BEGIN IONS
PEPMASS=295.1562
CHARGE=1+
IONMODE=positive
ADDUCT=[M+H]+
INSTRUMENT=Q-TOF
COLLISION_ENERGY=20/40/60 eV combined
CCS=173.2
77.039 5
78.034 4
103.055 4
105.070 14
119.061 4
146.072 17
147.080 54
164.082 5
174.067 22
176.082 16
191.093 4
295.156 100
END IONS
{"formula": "C17H18N4O", "groups": "amide, benzene ring, pyridine, pyrazole", "smiles": "c1cccc(CCNC(=O)c2cnc3c(c2)c(C)nn3C)c1", "name": "1,3-dimethyl-N-(2-phenylethyl)-1H-pyrazolo[3,4-b]pyridine-5-carboxamide"}
